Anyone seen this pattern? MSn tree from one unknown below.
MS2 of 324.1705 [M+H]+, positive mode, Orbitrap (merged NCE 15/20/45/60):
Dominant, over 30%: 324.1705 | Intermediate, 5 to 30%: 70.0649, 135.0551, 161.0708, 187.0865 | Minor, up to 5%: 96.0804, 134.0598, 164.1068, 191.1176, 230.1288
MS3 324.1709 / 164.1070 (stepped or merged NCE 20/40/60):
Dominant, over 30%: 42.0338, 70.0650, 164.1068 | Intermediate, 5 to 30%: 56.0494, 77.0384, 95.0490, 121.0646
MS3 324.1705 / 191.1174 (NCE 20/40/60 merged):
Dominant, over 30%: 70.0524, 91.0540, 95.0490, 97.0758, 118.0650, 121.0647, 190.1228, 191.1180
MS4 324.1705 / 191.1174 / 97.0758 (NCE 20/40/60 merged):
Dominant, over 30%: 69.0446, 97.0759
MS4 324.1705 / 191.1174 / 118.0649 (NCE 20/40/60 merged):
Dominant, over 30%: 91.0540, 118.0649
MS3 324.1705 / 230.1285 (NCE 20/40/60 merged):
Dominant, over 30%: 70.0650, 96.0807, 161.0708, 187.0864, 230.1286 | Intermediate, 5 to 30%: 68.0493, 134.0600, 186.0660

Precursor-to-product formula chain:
C19H22N3O2+, minus C9H8N2O gives C10H14NO+
C19H22N3O2+, minus C8H7NO gives C11H15N2O+, minus C6H6O gives C5H9N2+
C19H22N3O2+, minus C8H7NO gives C11H15N2O+, minus C3H7NO gives C8H8N+
C19H22N3O2+, minus C6H6O gives C13H16N3O+
1. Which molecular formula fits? C19H21N3O2
2. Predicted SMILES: c1ccc(OCCN2CCN(c3nc4ccccc4o3)CC2)cc1
